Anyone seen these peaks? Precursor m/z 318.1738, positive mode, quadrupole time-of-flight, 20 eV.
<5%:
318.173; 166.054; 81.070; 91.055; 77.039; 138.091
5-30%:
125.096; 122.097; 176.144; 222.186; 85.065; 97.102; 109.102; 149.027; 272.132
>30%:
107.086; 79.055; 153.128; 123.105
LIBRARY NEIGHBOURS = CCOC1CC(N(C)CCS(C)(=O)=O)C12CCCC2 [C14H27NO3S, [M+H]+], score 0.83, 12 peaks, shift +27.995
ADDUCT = [M+H]+
FORMULA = C15H27NO4S
GROUPS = methoxy; sulfonamide
SMILES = CCOC1CC(NS(=O)(=O)C2(COC)CC2)C12CCCC2
